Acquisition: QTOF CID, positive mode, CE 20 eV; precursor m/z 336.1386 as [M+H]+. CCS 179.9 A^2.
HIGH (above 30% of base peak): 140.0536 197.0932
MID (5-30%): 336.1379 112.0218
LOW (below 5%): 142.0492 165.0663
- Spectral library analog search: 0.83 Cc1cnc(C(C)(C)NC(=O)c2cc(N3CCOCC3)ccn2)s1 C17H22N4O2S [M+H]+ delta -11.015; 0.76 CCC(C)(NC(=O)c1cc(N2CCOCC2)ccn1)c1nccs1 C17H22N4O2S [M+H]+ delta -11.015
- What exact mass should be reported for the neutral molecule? 335.1304
- Candidate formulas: C8H23ClFN7O2S (+2.0 ppm), C16H21N3O3S (+2.9 ppm), C9H15F6N7 (+6.0 ppm), C17H22NO4P (+8.0 ppm); 58 CHNOPSFCl formulas within 10 ppm
- Elemental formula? C16H21N3O3S
- Unsaturation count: 8
- Substructure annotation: ester; methoxy; urea; thiazole
- Output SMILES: COC(=O)C1=C(C)N(C)C(=O)N(C)C1c1cnc(C2CCC2)s1
